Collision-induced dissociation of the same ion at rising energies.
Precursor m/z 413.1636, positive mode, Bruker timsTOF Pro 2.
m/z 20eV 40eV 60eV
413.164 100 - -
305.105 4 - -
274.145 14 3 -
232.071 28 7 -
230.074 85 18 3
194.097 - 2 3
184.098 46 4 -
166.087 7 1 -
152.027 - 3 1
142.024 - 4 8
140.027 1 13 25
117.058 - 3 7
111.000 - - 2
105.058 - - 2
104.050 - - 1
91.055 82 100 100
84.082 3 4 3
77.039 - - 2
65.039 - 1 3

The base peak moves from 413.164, C23H26ClN2O3+, at the lowest energy to 91.055, C7H7+, at the highest.
ADDUCT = [M+H]+
FORMULA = C23H25ClN2O3
NAME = 4-[4-(benzyloxy)piperidine-1-carbonyl]-1-(3-chlorophenyl)pyrrolidin-2-one
SMILES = O=C(C1CC(=O)N(c2cccc(Cl)c2)C1)N1CCC(OCc2ccccc2)CC1
